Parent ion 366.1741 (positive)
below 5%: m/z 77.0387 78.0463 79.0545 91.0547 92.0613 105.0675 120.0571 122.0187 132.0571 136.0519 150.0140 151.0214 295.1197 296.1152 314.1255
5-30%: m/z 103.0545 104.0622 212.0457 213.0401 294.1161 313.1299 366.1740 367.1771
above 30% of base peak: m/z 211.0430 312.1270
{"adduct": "[M+H]+", "neutral_mass": "365.1661", "formula": "C19H27NO4S", "diagnostic_ions": "91.0547 = benzyl/tropylium; 77.0387 = phenyl", "smiles": "CCc1ccc(C(=O)N2CCC(OCC3CC3)CC2)cc1S(C)(=O)=O", "instrument": "Bruker timsTOF Pro 2", "collision_energy": "stepped 20/40/60 eV", "ccs": "194.9"}
